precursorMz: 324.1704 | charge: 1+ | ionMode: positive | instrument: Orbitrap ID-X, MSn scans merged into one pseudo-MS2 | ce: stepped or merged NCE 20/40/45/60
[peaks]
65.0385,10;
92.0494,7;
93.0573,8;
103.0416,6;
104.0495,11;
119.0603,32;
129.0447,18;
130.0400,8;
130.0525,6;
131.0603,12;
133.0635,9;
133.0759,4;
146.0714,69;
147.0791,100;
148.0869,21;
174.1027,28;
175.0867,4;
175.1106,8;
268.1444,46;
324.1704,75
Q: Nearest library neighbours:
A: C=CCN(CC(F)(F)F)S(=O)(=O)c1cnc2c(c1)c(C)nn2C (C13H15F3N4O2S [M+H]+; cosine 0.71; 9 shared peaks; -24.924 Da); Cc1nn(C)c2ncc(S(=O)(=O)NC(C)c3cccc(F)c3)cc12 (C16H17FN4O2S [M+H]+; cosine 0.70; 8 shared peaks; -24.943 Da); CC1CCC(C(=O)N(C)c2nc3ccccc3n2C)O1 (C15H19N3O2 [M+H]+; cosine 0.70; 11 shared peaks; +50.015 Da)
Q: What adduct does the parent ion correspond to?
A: [M+H]+
Q: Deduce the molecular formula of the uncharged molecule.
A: C19H21N3O2
Q: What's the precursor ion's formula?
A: C19H22N3O2+
Q: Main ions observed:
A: 268.1444 C16H18N3O+, 174.1027 C10H12N3+, 148.0869 C8H10N3+, 147.0791 C8H9N3+, 146.0714 C8H8N3+, 131.0603 C8H7N2+, 129.0447 C8H5N2+, 65.0385 C5H5+
Q: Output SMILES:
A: CCC(=O)N=c1n(C)c2ccccc2n1CCOc1ccccc1
